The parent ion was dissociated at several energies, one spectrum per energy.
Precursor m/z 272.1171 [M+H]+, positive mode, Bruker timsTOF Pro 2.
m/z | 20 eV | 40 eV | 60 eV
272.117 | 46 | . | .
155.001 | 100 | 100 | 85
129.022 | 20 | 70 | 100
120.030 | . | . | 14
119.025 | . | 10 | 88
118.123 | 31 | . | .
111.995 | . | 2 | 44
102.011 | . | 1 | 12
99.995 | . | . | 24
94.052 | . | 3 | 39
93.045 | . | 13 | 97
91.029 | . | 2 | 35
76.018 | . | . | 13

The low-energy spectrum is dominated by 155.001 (C6H4ClN2O+), the high-energy spectrum by 129.022 (C5H6ClN2+).
Propose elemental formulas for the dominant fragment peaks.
155.001 C6H4ClN2O+; 129.022 C5H6ClN2+; 119.025 C6H3N2O+; 118.123 C6H16NO+; 111.995 C5H3ClN+; 93.045 C5H5N2+; 91.029 C5H3N2+; 76.018 C5H2N+
Proposed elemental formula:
C12H18ClN3O2
Tentative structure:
CC(C)(C)C(CO)NC(=O)Nc1cncc(Cl)c1
